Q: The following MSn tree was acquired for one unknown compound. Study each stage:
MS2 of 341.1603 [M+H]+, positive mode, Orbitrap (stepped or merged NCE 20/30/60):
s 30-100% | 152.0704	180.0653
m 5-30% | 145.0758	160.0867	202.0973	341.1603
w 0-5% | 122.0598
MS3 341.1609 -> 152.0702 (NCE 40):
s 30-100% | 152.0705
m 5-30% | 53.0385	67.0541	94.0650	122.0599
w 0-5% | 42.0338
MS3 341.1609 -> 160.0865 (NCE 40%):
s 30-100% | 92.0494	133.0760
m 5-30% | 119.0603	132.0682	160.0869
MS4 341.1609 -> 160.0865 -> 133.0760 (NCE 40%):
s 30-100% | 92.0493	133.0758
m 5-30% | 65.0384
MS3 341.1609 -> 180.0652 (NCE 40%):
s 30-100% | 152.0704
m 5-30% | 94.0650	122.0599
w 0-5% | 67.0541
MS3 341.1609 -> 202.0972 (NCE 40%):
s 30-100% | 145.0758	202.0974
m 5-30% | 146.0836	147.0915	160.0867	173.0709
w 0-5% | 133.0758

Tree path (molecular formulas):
C18H21N4O3+ -(C10H11N3O)-> C8H10NO2+
C18H21N4O3+ -(C9H11NO3)-> C9H10N3+ -(CHN)-> C8H9N2+
C18H21N4O3+ -(C9H11N3)-> C9H10NO3+
C18H21N4O3+ -(C7H9NO2)-> C11H12N3O+
Formula	C18H20N4O3
Smiles	COc1cn(CC(=O)NCc2nc3ccccc3n2C)c(C)cc1=O
